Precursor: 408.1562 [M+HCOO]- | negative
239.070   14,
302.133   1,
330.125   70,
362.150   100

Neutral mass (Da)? 363.1583. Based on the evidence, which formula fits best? C21H21N3O3. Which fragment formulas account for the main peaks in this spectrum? 362.150 C21H20N3O3-; 330.125 C20H16N3O2-. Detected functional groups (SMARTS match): ester; amide; methoxy; benzene ring; pyrazole. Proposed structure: COC(=O)C(Cc1ccccc1)NC(=O)c1cnn(Cc2ccccc2)c1. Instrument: Bruker timsTOF Pro 2. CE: 20 eV. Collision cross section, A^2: 200.4.
